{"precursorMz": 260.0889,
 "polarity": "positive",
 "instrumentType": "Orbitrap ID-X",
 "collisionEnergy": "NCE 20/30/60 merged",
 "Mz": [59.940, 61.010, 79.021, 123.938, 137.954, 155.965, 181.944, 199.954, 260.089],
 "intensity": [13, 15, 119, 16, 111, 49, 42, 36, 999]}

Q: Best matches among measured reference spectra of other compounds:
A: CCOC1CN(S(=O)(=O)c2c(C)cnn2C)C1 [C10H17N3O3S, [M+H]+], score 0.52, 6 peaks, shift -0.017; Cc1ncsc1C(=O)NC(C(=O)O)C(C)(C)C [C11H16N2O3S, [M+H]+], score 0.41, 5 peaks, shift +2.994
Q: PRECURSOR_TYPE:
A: [M+Na]+
Q: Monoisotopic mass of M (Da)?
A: 237.1001
Q: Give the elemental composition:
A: C12H15NO4
